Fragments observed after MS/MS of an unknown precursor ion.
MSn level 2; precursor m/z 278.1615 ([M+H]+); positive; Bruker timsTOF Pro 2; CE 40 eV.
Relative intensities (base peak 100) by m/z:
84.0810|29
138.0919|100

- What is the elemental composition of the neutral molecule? C13H19N5O2
- Name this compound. 1-{3-[(2S)-2-[(1H-1,2,3-triazol-1-yl)methyl]pyrrolidine-1-carbonyl]azetidin-1-yl}ethan-1-one
- Top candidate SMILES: CC(=O)N1CC(C(=O)N2CCCC2Cn2ccnn2)C1
